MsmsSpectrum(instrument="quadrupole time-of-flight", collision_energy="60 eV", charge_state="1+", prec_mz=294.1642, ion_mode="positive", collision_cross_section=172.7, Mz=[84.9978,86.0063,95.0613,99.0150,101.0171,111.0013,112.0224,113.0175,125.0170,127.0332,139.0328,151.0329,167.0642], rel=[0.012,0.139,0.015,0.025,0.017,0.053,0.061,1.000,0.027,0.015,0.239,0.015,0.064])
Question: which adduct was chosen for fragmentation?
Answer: [M+H]+
Question: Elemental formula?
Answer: C15H23N3OS
Question: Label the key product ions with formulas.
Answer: 139.0328 C6H7N2S+; 113.0175 C4H5N2S+; 86.0063 C3H4NS+
Question: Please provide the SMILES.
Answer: CC1(C)CC(C(=O)NC2CCN(c3nccs3)CC2)C1
Question: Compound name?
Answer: 3,3-dimethyl-N-[1-(1,3-thiazol-2-yl)piperidin-4-yl]cyclobutane-1-carboxamide
